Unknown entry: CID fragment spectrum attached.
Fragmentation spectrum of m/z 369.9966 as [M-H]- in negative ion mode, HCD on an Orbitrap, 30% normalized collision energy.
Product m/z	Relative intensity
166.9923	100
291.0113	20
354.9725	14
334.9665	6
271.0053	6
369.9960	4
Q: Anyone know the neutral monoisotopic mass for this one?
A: 371.0051
Q: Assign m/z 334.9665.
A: C12H2F5NO3S-
Q: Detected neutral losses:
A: CH3 (a methyl radical) to 354.9725
Q: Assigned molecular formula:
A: C13H7F6NO3S
Q: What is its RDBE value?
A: 8
Q: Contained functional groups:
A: methoxy, aniline nitrogen, sulfonamide, benzene ring, aryl fluoride
Q: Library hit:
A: Batabulin
Q: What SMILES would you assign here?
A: Fc1c(F)c(F)c(F)c(S(=O)(=O)Nc2ccc(OC)c(F)c2)c1F
